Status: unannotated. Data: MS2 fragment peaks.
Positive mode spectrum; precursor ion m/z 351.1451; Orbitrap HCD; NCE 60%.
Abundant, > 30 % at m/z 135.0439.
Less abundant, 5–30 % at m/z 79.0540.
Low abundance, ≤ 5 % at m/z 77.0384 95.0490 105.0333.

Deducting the [M+H]+ adduct from the precursor gives 351.1451 - 1.0073 = 350.1378 Da.
Of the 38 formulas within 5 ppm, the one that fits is C19H18N4O3 (-0.2 ppm, RDBE 13).
Product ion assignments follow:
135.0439 C8H7O2+, loss of C11H12N4O; methylenedioxybenzyl or methoxybenzoyl
79.0540 C6H7+, loss of C13H12N4O3
These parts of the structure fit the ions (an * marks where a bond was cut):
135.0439 *Cc1ccc2c(c1)OCO2
79.0540 *c1cccc(*)c1
We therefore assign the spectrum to COc1cccc(-c2cc(NCc3ccc4c(c3)OCO4)nc(N)n2)c1, a compound of formula C19H18N4O3.
Which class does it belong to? Diazines / Pyrimidines and pyrimidine derivatives
